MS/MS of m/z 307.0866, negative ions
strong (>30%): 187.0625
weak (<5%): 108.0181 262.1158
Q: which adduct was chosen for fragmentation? [M-H]-
Formula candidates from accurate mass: C13H16N4O3S (-1.4 ppm), C12H21Cl2F3O (+5.6 ppm), C9H18F2O9 (+6.5 ppm); 56 CHNOPSFCl formulas within 10 ppm
Suggest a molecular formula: C13H16N4O3S
Enter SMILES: C(Cn1ccc(NC(=O)c2cccnc2)n1)S(=O)(=O)CC
MS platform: Bruker timsTOF Pro 2
Collision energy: 20 eV
Collision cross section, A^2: 180.5
